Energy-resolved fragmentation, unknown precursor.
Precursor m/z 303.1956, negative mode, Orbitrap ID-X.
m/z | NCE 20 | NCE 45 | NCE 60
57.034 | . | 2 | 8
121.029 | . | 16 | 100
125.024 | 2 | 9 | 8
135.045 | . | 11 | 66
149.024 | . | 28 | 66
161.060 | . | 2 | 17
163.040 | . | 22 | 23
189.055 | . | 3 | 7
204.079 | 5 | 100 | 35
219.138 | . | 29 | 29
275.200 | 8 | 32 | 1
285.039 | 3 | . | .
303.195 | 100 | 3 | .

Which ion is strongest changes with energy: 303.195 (C19H27O3-) at the low end, 121.029 (C7H5O2-) at the high end.
Q: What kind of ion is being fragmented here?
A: [M-H]-
Q: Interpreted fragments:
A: 275.200 C18H27O2-, 219.138 C14H19O2-, 204.079 C12H12O3-, 163.040 C9H7O3-, 161.060 C10H9O2-, 149.024 C8H5O3-, 135.045 C8H7O2-, 121.029 C7H5O2-
Q: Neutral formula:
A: C19H28O3
Q: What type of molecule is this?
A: Quinone and hydroquinone lipids
Q: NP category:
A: Polyketides / Aromatic polyketides
Q: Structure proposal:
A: CCCCCCCc1c(O)cc(CC=C(C)C)c(O)c1C=O
Q: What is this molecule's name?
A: Flavoglaucin
Q: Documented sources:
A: Aspergillus glaucus, Aspergillus ruber, Aspergillus chevalieri, Aspergillus repens and 1 more
